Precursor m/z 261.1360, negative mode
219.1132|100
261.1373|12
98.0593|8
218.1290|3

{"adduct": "[M-H]-", "formula": "C13H18N4O2", "precursor_ion": "C13H17N4O2-", "fragments": "218.1290 C12H16N3O-; 98.0593 C5H8NO-", "smiles": "CC1(C(=O)N2CCC(c3cc(O)nc(N)n3)C2)CC1", "instrument": "Bruker timsTOF Pro 2", "collision_energy": "40 eV", "ccs": "181.6"}
